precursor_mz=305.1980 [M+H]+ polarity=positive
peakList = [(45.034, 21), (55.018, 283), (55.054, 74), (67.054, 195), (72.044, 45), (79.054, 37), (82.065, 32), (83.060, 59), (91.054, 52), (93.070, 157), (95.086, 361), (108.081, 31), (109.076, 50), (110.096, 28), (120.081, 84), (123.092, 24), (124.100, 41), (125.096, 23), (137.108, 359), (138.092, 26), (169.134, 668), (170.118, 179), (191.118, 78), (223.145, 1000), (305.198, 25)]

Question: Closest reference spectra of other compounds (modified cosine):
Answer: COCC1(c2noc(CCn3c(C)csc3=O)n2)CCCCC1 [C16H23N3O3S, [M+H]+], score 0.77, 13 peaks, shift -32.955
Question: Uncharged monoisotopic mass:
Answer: 304.1899
Question: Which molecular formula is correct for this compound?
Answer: C16H24N4O2
Question: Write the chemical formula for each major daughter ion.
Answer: 223.145 C12H19N2O2+, 169.134 C9H17N2O+, 95.086 C7H11+
Question: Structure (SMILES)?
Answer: COCC1(c2noc(CCn3cc(C)cn3)n2)CCCCC1
Question: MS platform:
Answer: Orbitrap ID-X, MSn scans merged into one pseudo-MS2
Question: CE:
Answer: merged NCE 15/20/40/60
